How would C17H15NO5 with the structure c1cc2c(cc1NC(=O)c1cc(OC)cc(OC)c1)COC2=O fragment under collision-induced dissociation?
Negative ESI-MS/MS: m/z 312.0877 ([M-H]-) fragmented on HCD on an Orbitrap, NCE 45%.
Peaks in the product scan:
strong (>30%): 122.0365 297.0641 95.0130 312.0877
medium (5-30%): 174.0188 296.0564 138.0313 120.0448
weak (<5%): 41.9978 123.0081 269.0686 123.0443
